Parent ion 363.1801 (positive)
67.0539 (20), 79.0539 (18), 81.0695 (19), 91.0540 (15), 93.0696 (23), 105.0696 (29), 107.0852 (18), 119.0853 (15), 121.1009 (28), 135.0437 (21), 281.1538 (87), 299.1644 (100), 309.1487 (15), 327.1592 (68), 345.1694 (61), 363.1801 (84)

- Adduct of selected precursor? [M+H]+
- Formula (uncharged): C20H26O6
- What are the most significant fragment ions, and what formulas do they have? 345.1694 C20H25O5+, 327.1592 C20H23O4+, 299.1644 C19H23O3+, 281.1538 C19H21O2+, 105.0696 C8H9+
- Precursor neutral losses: H2O (water) to 345.1694; H4O2 (two waters) to 327.1592
- Index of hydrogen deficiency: 8
- Compound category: Lipids and lipid-like molecules / Prenol lipids
- Predicted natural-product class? Terpenoids; Diterpenoids; Secokaurane diterpenoids
- Substructures: lactone, ketone, alcohol
- Predicted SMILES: C=C1C(=O)C23CC1CC(O)C2C12COC(O)C1C(C)(C)CCC2OC3=O
- What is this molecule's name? Nodosin
- Which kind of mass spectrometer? Orbitrap ID-X, MSn scans merged into one pseudo-MS2
- Collision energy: merged NCE 15/20/40/60
